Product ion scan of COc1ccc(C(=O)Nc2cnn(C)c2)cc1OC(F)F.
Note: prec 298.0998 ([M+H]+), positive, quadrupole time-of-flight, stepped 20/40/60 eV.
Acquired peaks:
77.0390/5% "C6H5+", 95.0295/9%, 110.0168/14%, 123.0447/6%, 124.0511/6% "C5H6N3O+", 151.0398/15% "C8H7O3+", 173.0411/6% "C8H7F2O2+", 200.0824/9% "C11H10N3O+", 201.0364/100% "C9H7F2O3+", 230.0931/27%, 278.0938/16% "C13H13FN3O3+", 298.0999/78% "C13H14F2N3O3+"
CCS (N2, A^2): 173.5
